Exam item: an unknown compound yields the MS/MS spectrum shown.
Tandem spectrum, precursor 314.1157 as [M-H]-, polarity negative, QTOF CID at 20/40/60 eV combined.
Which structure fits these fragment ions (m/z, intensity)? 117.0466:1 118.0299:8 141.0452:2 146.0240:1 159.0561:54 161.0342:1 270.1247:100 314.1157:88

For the [M-H]- case the neutral comes to 314.1157 + 1.0073 = 315.1230 Da.
At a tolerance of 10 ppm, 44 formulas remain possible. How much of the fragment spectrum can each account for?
C9H17N9O2S +1.2 ppm, 100%
C16H17N3O4 +3.4 ppm, 100%
C10H18N7O3P +6.7 ppm, 100%
Parsimony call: C16H17N3O4 (+3.4 ppm, RDBE 10) beats C9H17N9O2S, which covers the fragments equally but needs more heteroatom kinds.
Here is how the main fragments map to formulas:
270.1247 C15H16N3O2-, loss of carbon dioxide (CO2)
159.0561 C9H7N2O-, loss of C7H9NO3
118.0299 C7H4NO-, loss of C9H12N2O3
Assigned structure C1CCN(C(=O)c2ccccc2-c2nc(C)no2)CC1C(=O)O; molecular formula C16H17N3O4.
